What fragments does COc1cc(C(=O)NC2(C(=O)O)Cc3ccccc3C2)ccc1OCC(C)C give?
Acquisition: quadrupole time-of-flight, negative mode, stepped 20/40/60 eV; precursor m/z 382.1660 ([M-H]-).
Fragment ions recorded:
MAJOR: 382.167 [C22H24NO5-]
MODERATE: 115.056 [C9H7-] 159.046 [C10H7O2-] 222.115 [C12H16NO3-] 336.161 [C21H22NO3-] 338.177 [C21H24NO3-]
MINOR: 107.014 122.038 [C7H6O2-] 158.061 [C10H8NO-] 264.069 [C16H10NO3-] 266.083 [C16H12NO3-]
Ion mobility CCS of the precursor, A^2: 209.2
